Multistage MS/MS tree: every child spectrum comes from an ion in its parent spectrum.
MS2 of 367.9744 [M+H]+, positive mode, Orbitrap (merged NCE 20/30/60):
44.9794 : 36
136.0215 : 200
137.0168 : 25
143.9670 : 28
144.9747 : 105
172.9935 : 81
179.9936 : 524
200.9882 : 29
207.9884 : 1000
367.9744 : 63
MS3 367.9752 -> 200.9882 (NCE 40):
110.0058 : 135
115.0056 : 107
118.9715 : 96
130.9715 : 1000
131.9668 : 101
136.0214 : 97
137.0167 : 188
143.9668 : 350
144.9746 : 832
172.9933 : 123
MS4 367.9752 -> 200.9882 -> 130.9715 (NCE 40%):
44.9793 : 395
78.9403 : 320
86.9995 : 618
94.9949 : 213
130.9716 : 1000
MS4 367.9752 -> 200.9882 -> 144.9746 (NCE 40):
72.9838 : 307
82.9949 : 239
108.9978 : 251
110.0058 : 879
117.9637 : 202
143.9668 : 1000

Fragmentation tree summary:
C14H11ClN3OS3+ -(C7H5NS2)-> C7H6ClN2OS+ -(C2H2NO)-> C5H4ClNS+
{"formula": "C14H10ClN3OS3", "name": "2-(1,3-benzothiazol-2-ylsulfanyl)-N'-[(E)-(5-chlorothiophen-2-yl)methylidene]acetohydrazide", "smiles": "O=C(CSc1nc2ccccc2s1)NN=Cc1ccc(Cl)s1"}
